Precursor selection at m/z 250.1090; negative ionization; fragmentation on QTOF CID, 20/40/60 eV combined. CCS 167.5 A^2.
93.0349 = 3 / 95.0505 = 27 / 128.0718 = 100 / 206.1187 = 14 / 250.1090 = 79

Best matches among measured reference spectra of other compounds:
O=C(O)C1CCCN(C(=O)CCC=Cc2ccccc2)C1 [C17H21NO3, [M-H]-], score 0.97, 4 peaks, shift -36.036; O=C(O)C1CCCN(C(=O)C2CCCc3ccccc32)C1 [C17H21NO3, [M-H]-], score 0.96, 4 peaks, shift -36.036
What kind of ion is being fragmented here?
[M-H]-
State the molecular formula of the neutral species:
C13H17NO4
Can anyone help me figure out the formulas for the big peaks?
206.1187 C12H16NO2-, 128.0718 C6H10NO2-, 95.0505 C6H7O-, 93.0349 C6H5O-
Connectivity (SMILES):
O=C(O)C1CCN(C(=O)CCc2ccco2)CC1
